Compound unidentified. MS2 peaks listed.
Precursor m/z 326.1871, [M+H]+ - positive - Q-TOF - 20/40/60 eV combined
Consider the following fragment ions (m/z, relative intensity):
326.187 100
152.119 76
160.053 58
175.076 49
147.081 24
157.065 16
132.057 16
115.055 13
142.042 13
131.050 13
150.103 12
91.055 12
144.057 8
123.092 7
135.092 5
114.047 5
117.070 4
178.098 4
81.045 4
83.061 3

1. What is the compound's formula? C19H23N3O2
2. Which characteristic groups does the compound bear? amide, methoxy, benzene ring, piperidine, pyrazole
3. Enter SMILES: COc1ccc(C2CC2C(=O)N2CCCC(c3ccn[nH]3)C2)cc1
